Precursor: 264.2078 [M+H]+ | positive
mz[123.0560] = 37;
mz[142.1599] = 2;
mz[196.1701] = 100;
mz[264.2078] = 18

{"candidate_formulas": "C15H25N3O (+2.9 ppm), C13H30NO2P (-3.4 ppm), C8H22FN9 (+8.8 ppm), C12H29N3OS (-9.9 ppm); 6 CHNOPSFCl formulas within 10 ppm", "formula": "C15H25N3O", "fragments": "196.1701 C12H22NO+, 123.0560 C6H7N2O+", "groups": "amide, pyrazole", "smiles": "C1CN(C(=O)CCn2cccn2)CCCC1CCC", "instrument": "Bruker timsTOF Pro 2", "collision_energy": "20 eV"}
